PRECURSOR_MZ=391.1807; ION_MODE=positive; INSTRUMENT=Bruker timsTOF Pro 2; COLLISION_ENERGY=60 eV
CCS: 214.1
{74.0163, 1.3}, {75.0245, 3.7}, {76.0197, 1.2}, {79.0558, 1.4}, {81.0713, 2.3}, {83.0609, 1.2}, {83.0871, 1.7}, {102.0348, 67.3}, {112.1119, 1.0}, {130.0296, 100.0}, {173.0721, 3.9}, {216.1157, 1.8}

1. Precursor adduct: [M+H]+
2. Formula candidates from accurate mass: C14H29F3N4OS2 (-0.2 ppm), C27H22N2O (+0.5 ppm), C19H26N4O3S (+2.2 ppm), C16H30ClF3N2OS (+3.8 ppm), C18H30O7S (+5.6 ppm); 104 CHNOPSFCl formulas within 10 ppm
3. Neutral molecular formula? C19H26N4O3S
4. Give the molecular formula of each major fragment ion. 173.0721 C10H9N2O+, 130.0296 C8H4NO+, 102.0348 C7H4N+, 75.0245 C6H3+
5. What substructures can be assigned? amide; nitrile; sulfonamide; benzene ring; piperazine
6. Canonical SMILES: CN(C1CCCCC1)S(=O)(=O)N1CCN(C(=O)c2cccc(C#N)c2)CC1
